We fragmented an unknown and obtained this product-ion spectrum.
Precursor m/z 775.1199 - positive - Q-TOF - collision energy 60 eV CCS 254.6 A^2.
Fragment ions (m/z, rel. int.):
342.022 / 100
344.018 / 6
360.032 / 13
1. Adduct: [2M+H]+
2. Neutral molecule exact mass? 387.0559
3. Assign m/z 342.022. C12H12N3O5S2+
4. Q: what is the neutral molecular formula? C14H17N3O6S2
5. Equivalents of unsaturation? 8
6. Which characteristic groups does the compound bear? ester, sulfone, sulfonamide, benzene ring, pyrazole
7. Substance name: ethyl 5-[4-(ethanesulfonyl)benzenesulfonamido]-1H-pyrazole-3-carboxylate
8. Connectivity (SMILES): CCOC(=O)c1cc(NS(=O)(=O)c2ccc(S(=O)(=O)CC)cc2)[nH]n1
